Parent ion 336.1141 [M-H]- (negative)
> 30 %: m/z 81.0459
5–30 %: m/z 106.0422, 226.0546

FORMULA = C14H19N5O3S
PRECURSOR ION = C14H18N5O3S-
SMILES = n1(C2CC2)nnnc1C(C)NS(=O)(=O)c1ccc(OCC)cc1
INSTRUMENT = Bruker timsTOF Pro 2
COLLISION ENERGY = 40 eV
CCS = 179.5
